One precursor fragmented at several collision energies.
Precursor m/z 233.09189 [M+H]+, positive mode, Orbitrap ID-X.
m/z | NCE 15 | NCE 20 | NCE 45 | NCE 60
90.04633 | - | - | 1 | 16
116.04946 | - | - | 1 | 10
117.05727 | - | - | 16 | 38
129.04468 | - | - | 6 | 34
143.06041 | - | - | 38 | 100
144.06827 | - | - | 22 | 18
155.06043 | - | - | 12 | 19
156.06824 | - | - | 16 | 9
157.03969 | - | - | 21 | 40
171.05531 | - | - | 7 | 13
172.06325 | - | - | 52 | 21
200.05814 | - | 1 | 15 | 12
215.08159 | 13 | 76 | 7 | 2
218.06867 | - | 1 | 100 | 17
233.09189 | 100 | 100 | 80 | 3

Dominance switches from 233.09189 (C12H13N2O3+) to 143.06041 (C9H7N2+) across the collision energy range.
So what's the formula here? C12H12N2O3. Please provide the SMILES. COc1ccc(C)cc1-n1ccc(C(=O)O)n1.
